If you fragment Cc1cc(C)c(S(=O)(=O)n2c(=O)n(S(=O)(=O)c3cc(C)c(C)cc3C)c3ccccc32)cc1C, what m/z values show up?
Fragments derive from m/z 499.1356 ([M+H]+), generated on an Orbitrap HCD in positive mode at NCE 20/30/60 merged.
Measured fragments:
499.1375   22%
183.0474   79%
169.0977   13%
147.0915   98%
137.0959   56%
119.0857   100%
117.0702   17%
91.0543   54%
